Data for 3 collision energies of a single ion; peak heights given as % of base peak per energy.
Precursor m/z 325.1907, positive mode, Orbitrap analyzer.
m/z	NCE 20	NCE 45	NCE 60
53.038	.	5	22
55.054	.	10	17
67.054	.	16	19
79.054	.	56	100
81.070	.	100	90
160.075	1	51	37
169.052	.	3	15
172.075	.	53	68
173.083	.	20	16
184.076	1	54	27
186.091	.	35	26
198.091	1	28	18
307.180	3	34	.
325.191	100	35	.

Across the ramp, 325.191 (C20H25N2O2+) is the base peak at the low end and 79.054 (C6H7+) at the high end.
How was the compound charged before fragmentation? [M+H]+. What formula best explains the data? C20H24N2O2. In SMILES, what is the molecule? C=CC1CN2CCC1CC2C(O)c1ccnc2ccc(OC)cc12. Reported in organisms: Cinchona calisaya, Cinchona pubescens, among others.
